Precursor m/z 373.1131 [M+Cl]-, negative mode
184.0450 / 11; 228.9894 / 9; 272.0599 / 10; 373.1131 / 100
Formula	C17H20F2N2O3
Smiles	NC(=O)C1(O)CCN(C(=O)C2(c3ccc(F)cc3F)CCC2)CC1
Instrument	Orbitrap ID-X
Collision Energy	stepped or merged NCE 15/20/60
